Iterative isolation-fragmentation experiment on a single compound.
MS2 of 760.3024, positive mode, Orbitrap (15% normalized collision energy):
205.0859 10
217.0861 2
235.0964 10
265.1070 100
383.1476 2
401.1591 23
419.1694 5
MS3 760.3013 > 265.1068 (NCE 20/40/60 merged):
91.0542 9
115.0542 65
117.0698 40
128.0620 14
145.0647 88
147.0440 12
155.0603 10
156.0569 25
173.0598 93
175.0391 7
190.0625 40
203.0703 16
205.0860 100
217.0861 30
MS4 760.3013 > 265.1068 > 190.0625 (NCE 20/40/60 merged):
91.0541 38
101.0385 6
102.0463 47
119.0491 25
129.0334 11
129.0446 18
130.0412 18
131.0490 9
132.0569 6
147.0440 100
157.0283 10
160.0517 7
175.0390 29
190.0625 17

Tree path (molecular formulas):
C34H50NO18+ -(C20H33NO13)-> C14H17O5+ -(C3H7O2)-> C11H10O3+
Question: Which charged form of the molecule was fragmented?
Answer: [M+NH4]+
Question: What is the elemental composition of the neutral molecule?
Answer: C34H46O18
Question: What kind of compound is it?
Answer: Lignan glycosides
Question: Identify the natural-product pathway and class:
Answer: Shikimates and Phenylpropanoids; Lignans; Furofuranoid lignans
Question: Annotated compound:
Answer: Liriodendrin
Question: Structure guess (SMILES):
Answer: COc1cc(C2OCC3C(c4cc(OC)c(OC5OC(CO)C(O)C(O)C5O)c(OC)c4)OCC23)cc(OC)c1OC1OC(CO)C(O)C(O)C1O
